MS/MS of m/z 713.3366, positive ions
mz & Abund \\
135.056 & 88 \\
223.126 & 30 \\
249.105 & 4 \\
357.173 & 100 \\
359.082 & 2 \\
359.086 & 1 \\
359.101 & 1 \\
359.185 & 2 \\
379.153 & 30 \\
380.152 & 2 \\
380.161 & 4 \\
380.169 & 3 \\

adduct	[2M+H]+
neutral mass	356.1649
formula	C19H21FN4O2
smiles	O=C(c1ccc(F)cc1)N1CCCN(C(=O)c2c[nH]nc2C2CC2)CC1
name	1-(3-cyclopropyl-1H-pyrazole-4-carbonyl)-4-(4-fluorobenzoyl)-1,4-diazepane
instrument	Bruker timsTOF Pro 2
collision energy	40 eV
ccs	253.2
